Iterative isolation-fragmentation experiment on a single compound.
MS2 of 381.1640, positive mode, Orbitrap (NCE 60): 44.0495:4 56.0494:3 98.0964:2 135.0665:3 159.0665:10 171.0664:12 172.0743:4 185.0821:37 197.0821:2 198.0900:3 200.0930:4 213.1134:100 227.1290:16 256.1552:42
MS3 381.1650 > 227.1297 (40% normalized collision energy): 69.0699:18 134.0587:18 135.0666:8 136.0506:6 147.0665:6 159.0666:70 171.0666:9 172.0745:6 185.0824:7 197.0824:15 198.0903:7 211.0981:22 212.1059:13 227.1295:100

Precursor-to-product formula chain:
C17H20F3N6O+ -(C4H5F3N2O)-> C13H15N4+
- Which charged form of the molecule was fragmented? [M+H]+
- Deduce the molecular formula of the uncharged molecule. C17H19F3N6O
- Elucidated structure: CCC1CN(C(=O)NCC(F)(F)F)CC1c1cnc2cnc3[nH]ccc3n12
- Name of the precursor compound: Upadacitinib
